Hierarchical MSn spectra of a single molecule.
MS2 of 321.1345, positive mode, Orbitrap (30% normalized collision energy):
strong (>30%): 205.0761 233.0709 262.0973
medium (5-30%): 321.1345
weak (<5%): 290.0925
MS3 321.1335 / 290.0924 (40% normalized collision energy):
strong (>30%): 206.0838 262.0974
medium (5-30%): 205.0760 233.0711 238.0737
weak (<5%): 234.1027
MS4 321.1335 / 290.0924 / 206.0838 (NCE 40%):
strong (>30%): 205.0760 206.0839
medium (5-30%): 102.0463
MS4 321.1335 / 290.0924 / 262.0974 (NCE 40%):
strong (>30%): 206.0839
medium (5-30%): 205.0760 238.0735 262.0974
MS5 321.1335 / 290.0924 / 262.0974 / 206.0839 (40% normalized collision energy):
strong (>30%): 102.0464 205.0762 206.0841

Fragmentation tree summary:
C18H17N4O2+, minus CH5N gives C17H12N3O2+, minus C3H2NO2 gives C14H10N2+
C18H17N4O2+, minus CH5N gives C17H12N3O2+, minus CO gives C16H12N3O+, minus C2H2NO gives C14H10N2+
Adduct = [M+H]+
Formula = C18H16N4O2
Smiles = C(=O)(CNC(=O)c1cc(-c2ccccn2)nc2ccccc12)NC
